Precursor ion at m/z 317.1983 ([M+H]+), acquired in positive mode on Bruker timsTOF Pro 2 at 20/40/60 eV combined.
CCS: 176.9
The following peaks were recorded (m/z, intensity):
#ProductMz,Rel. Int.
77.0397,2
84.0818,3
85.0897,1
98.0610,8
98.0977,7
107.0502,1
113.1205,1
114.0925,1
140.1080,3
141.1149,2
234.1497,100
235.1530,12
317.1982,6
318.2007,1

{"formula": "C17H24N4O2", "smiles": "Cn1cnnc1CN1CC(COc2ccccc2)OC(C)(C)C1", "name": "2,2-dimethyl-4-[(4-methyl-4H-1,2,4-triazol-3-yl)methyl]-6-(phenoxymethyl)morpholine"}
